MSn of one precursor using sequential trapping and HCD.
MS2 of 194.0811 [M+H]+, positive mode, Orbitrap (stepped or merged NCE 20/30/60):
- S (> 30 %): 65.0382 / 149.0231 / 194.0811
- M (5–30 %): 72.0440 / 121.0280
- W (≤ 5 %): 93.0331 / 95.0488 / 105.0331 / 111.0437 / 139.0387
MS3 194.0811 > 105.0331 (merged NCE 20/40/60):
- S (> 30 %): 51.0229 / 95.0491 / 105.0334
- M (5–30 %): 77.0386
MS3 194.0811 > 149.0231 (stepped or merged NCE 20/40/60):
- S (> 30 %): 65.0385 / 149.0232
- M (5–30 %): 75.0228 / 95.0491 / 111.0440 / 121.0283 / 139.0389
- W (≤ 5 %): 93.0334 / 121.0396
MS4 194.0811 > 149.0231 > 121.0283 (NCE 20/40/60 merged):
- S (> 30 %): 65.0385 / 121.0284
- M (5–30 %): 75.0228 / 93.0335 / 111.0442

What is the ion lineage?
C10H12NO3+ -(C3H7NO2)-> C7H5O+
C10H12NO3+ -(C2H7N)-> C8H5O3+ -(CO)-> C7H5O2+
{"formula": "C10H11NO3", "smiles": "CN(C)C(=O)c1ccc(C(=O)O)cc1"}
